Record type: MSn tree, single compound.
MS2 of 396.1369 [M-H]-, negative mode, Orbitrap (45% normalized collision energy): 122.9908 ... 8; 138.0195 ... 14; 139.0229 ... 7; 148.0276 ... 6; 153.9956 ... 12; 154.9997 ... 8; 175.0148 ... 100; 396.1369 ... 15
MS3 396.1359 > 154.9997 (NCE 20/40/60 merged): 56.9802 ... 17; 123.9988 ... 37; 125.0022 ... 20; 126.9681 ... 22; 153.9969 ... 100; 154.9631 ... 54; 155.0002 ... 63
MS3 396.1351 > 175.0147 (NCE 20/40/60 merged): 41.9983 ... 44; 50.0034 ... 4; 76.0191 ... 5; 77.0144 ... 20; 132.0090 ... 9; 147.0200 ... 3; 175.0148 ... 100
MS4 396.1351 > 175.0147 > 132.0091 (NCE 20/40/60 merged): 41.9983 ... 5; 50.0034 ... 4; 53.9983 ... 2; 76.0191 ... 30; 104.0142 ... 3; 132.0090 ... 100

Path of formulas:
C21H19FN3O4- -(C13H16FNO)-> C8H3N2O3- -(CHNO)-> C7H2NO2-
Q: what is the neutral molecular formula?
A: C21H20FN3O4
Q: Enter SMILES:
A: C1CN(C(=O)C(=O)Nc2ccc3[nH]c(=O)oc3c2)CCC1Cc1ccc(F)cc1
Q: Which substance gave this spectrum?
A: Radiprodil
